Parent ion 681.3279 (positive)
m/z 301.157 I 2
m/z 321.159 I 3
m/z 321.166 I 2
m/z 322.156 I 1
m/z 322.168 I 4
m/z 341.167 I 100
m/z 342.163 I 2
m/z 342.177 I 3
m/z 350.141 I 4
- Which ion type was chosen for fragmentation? [2M+H]+
- Neutral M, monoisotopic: 340.1598
- What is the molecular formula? C17H22F2N2O3
- Give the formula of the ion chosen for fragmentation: C34H45F4N4O6+
- Peak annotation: 341.167 C17H23F2N2O3+
- Instrument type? Bruker timsTOF Pro 2
- Collision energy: 20 eV
- Collision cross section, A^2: 251.5
